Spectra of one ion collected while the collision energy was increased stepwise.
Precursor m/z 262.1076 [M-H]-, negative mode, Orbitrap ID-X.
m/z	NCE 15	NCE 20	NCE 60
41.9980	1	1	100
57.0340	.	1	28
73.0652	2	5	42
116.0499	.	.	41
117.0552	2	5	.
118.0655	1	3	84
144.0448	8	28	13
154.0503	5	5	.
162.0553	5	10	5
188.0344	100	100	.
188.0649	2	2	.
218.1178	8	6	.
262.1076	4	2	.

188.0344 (C10H6NO3-) dominates at low energy and 41.9980 (CNO-) at high energy.
What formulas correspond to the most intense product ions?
188.0344 C10H6NO3-, 162.0553 C9H8NO2-, 144.0448 C9H6NO-, 118.0655 C8H8N-, 116.0499 C8H6N-, 73.0652 C4H9O-, 57.0340 C3H5O-, 41.9980 CNO-
Empirical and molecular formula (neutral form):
C14H17NO4
Canonical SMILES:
CC(C)(C)OC(=O)N1CCc2cccc(C(=O)O)c21
